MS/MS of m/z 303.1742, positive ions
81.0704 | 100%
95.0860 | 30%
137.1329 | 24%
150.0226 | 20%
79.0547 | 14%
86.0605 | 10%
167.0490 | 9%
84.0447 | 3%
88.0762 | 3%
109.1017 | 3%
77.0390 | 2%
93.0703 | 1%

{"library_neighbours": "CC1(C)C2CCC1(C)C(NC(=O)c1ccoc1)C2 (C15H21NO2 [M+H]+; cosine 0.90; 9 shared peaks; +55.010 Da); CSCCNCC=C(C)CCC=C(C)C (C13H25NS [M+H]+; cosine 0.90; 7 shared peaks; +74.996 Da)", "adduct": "[M+H]+", "formula": "C14H26N2O3S", "fragments": "150.0226 C4H8NO3S+; 137.1329 C10H17+; 95.0860 C7H11+; 88.0762 C4H10NO+; 86.0605 C4H8NO+; 84.0447 C4H6NO+; 81.0704 C6H9+; 79.0547 C6H7+", "smiles": "CC1(C)C2CCC1(C)C(NS(=O)(=O)N1CCOCC1)C2", "instrument": "Bruker timsTOF Pro 2", "collision_energy": "40 eV", "ccs": "168.8"}
